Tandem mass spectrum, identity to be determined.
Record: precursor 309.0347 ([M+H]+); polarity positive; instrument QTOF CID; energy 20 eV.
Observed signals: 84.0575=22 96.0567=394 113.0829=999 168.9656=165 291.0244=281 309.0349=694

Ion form [M+H]+; neutral M computed as 309.0347 - 1.0073 = 308.0274.
Allowing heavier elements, C12H13BrN4O fits at +0.5 ppm (RDBE 8).
Given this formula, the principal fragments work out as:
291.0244 C12H12BrN4+, loss of water (H2O)
168.9656 C7H6Br+, loss of C5H8N4O
113.0829 C4H9N4+, loss of C8H5BrO
96.0567 C4H6N3+, loss of C8H8BrNO
With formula C12H13BrN4O, the structure that explains the spectrum is Cc1nc(CNC(=O)Cc2cccc(Br)c2)n[nH]1.
